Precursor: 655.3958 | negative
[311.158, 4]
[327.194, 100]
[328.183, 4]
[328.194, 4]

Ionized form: [2M-H]-. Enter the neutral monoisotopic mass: 328.2012. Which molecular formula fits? C17H24N6O. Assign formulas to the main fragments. 327.194 C17H23N6O-. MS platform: Bruker timsTOF Pro 2. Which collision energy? stepped 20/40/60 eV. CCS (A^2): 250.0.
